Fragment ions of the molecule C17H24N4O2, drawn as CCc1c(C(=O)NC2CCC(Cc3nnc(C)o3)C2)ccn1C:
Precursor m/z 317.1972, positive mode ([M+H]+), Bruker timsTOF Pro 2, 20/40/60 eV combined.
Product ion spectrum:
<mzs>136.077 93.058 108.082 121.053</mzs>
<intensities>100 10 7 7</intensities>
<annotation>"C8H10NO+" "C6H7N+" "C7H10N+" ""</annotation>
CCS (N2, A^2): 174.5
